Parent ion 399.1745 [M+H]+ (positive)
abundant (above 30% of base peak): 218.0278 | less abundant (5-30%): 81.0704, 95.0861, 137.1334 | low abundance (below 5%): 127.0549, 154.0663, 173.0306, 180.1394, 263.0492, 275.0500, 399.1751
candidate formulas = C15H26N8OS2 (+0.3 ppm), C22H26N2O3S (+2.0 ppm), C14H31ClN6OS2 (-4.3 ppm), C22H23FN2O4 (+7.6 ppm), C19H36Cl2S2 (+9.2 ppm); 117 CHNOPSFCl formulas within 10 ppm
formula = C22H26N2O3S
precursor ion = C22H27N2O3S+
fragments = 218.0278 C11H8NO2S+; 154.0663 C11H8N+; 137.1334 C10H17+; 95.0861 C7H11+; 81.0704 C6H9+
smiles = c1ccc2c3c(cccc13)S(=O)(=O)N2CC(=O)N1CC2(C)CC1CC(C)(C)C2
instrument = Bruker timsTOF Pro 2
collision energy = 40 eV
ccs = 192.2
